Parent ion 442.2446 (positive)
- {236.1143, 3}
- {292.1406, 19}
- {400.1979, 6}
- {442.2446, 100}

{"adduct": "[M+H]+", "candidate_formulas": "C23H31N5O4 (-0.6 ppm), C22H39Cl2F2NO (-0.8 ppm), C24H32FN5S (+2.4 ppm), C17H40N5O2PS2 (+2.8 ppm), C13H32ClF4N9O (+4.3 ppm); 43 CHNOPSFCl formulas within 5 ppm", "formula": "C23H31N5O4", "fragments": "400.1979 C20H26N5O4+; 292.1406 C13H18N5O3+; 236.1143 C10H14N5O2+", "groups": "alcohol, benzene ring, pyrrolidine, imidazole, pyrimidine", "smiles": "Cc1ccc(C(C)C)c(OCC(O)Cn2c(N3CCCC3)nc3c2c(=O)[nH]c(=O)n3C)c1", "instrument": "Orbitrap ID-X", "collision_energy": "NCE 20%"}
